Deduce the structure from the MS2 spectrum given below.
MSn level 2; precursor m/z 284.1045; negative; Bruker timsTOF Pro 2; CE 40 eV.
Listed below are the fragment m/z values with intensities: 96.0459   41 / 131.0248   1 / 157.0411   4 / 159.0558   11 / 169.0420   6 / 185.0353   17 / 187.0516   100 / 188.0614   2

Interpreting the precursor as [M-H]- gives M = 284.1045 + 1.0073, i.e. 285.1118 Da.
With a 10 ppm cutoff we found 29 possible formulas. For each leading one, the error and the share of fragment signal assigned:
C8H15N9OS -0.9 ppm, 100%
C15H15N3O3 +1.5 ppm, 100%
C11H19F3NO2P +4.3 ppm, 99%
C9H16N7O2P +5.1 ppm, 100%
C8H12FN9O2 +6.9 ppm, 100%
Fragment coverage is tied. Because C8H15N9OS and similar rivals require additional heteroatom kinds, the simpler C15H15N3O3 is chosen (+1.5 ppm; RDBE 10).
Fragment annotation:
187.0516 C10H7N2O2-, loss of C5H7NO
169.0420 C10H5N2O-, loss of C5H9NO2
159.0558 C9H7N2O-, loss of C6H7NO2
157.0411 C9H5N2O-, loss of C6H9NO2
96.0459 C5H6NO-, loss of C10H8N2O2
Answer: C15H15N3O3, Cc1nc(C)c(C(=O)Nc2ccc3c(c2)CCC(=O)N3)o1
